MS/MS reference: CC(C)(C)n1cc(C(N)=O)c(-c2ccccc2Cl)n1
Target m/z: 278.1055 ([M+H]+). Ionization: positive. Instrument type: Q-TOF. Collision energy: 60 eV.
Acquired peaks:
205.017 42 C10H6ClN2O+
179.038 8 C9H8ClN2+
178.006 77
170.048 9
150.011 100
149.016 28
142.053 15 C9H6N2+
138.011 36
125.016 10 C7H6Cl+
123.000 45
117.058 28
116.050 31
114.034 33
111.000 77 C6H4Cl+
102.034 17 C7H4N+
89.039 16
